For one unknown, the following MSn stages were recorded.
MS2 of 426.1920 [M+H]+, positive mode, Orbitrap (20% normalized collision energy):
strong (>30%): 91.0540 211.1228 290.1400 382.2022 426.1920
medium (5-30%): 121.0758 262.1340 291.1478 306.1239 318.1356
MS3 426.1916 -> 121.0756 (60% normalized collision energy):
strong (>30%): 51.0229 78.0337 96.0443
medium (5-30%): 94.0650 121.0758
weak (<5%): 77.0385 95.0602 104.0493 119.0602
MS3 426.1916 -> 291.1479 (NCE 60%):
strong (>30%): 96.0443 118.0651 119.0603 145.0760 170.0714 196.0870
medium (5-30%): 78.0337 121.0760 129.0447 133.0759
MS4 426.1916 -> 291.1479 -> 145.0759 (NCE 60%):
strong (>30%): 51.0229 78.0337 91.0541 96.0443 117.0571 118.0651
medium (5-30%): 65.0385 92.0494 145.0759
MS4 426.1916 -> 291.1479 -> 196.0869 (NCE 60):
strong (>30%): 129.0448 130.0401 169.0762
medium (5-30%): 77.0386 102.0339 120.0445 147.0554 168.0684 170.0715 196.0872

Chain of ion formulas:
C25H24N5O2+ -(C18H15N3O2)-> C7H9N2+
FORMULA: C25H23N5O2
SMILES: O=C(OCc1ccccc1)c1nc2ccccc2nc1N1CCN(c2ccccn2)CC1
NAME: BENZYL 3-[4-(PYRIDIN-2-YL)PIPERAZIN-1-YL]QUINOXALINE-2-CARBOXYLATE
